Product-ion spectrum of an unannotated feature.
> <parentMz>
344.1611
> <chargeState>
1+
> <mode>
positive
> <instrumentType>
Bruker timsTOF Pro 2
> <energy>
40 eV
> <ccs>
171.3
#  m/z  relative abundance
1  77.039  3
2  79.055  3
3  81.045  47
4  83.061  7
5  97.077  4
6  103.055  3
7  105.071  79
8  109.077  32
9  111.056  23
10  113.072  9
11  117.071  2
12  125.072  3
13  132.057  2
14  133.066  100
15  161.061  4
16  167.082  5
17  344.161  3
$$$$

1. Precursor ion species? [M+H]+
2. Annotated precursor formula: C18H22N3O4+
3. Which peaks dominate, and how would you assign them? 133.066 C9H9O+, 111.056 C5H7N2O+, 109.077 C6H9N2+, 105.071 C8H9+, 81.045 C4H5N2+
4. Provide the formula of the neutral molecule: C18H21N3O4
5. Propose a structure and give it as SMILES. CCc1noc(COC2CN(C(=O)C3Cc4cccc(C)c4O3)C2)n1
